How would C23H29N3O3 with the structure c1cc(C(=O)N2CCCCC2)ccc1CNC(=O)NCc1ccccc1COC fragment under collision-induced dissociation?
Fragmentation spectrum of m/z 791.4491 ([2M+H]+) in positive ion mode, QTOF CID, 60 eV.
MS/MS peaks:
{105.071, 10}
{120.082, 100}
{152.110, 3}
{202.124, 34}
{219.148, 5}
{245.129, 21}
{364.203, 49}
Collision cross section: 274.4
